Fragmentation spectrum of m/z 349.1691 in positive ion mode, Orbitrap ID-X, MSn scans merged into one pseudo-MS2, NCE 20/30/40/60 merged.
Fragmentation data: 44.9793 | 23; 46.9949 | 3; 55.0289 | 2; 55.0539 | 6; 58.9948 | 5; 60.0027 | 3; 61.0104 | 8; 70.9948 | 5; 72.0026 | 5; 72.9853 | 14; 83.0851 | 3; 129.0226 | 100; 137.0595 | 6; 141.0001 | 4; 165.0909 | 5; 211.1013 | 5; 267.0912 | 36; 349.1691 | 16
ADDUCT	[M+H]+
FORMULA	C17H24N4O2S
FRAGMENTS	267.0912 C11H15N4O2S+; 129.0226 C3H5N4S+; 44.9793 CHS+
GROUPS	thioether; benzene ring
SMILES	CCOc1ccc(OCCSc2nnnn2C2CCCCC2)cc1
